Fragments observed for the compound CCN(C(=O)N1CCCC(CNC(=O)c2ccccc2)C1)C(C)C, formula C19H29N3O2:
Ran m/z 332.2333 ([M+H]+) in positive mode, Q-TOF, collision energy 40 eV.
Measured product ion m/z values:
m_z <- c(72.0453, 77.0395, 98.0972, 105.0341, 114.0917, 118.0660, 201.1393, 245.1291)
RelativeIntensity <- c(6, 10, 4, 100, 4, 3, 5, 12)
label <- c("C3H6NO+", "C6H5+", "C6H12N+", "C7H5O+", "C6H12NO+", "C8H8N+", "C13H17N2+", "C14H17N2O2+")
Collision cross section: 182.5
